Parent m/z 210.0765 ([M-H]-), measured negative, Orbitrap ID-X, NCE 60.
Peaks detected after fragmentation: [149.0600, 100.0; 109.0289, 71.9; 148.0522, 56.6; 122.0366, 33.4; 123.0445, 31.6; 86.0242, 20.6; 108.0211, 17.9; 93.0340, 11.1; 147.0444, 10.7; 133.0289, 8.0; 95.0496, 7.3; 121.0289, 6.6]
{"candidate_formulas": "C5H14ClN5O2 (+0.8 ppm), C8H15F2NOS (-2.2 ppm), C11H14FNS (+3.2 ppm), C10H13NO4 (-3.2 ppm)", "formula": "C10H13NO4", "class": "Phenylpropanoic acids", "smiles": "CC(N)(Cc1ccc(O)c(O)c1)C(=O)O", "name": "methyldopa"}
